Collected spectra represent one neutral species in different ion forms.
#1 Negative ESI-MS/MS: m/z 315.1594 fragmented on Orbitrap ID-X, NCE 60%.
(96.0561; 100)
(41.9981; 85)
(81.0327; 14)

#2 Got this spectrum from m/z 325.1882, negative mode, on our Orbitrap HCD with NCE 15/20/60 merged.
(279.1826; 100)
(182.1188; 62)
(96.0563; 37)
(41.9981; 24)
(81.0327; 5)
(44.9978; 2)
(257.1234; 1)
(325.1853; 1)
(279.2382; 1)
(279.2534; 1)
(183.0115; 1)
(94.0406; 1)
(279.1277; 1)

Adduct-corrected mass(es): 280.1900 from 315.1594 as [M+Cl]-, 280.1900 from 325.1882 as [M+HCOO]-.
Question: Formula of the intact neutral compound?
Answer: C14H24N4O2
Question: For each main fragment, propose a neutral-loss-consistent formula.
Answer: from the [M+Cl]- precursor, 96.0561 C4H6N3-, 81.0327 C3H3N3-, 41.9981 CNO-
Question: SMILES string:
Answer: Cn1nccc1NC(=O)NC(C)(CO)C1CCCCC1
